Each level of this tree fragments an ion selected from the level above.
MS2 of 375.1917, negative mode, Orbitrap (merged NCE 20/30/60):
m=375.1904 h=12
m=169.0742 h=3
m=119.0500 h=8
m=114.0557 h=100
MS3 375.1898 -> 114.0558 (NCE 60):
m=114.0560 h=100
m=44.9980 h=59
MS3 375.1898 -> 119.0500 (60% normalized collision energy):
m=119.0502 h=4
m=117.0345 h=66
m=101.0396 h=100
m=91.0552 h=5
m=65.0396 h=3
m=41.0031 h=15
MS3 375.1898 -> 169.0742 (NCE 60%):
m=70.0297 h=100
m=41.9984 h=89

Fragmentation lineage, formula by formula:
C20H27N2O5- -(C15H19NO3)-> C5H8NO2-
C20H27N2O5- -(C12H20N2O4)-> C8H7O-
C20H27N2O5- -(C12H16NO2)-> C8H11NO3-
1. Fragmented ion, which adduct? [M-H]-
2. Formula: C20H28N2O5
3. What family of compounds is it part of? Amino acids, peptides, and analogues
4. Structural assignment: O=C(C(O)Cc1ccccc1)N(C)C(C(=O)N1CCCC1C(=O)O)C(C)C
